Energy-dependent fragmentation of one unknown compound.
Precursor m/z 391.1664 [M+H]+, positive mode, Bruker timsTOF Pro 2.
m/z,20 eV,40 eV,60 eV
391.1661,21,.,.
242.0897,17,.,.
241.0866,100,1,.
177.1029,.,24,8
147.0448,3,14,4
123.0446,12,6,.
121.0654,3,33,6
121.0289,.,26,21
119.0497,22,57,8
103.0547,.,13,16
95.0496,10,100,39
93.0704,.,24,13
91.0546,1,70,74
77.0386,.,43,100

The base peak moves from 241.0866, C15H13O3+, at the lowest energy to 77.0386, C6H5+, at the highest.
Q: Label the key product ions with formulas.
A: 241.0866 C15H13O3+; 147.0448 C9H7O2+; 123.0446 C7H7O2+; 121.0654 C8H9O+; 121.0289 C7H5O2+; 119.0497 C8H7O+; 103.0547 C8H7+; 95.0496 C6H7O+
Q: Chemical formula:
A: C23H22N2O4
Q: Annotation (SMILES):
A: CC(=O)Nc1ccc(NC(=O)c2ccccc2OCCOc2ccccc2)cc1
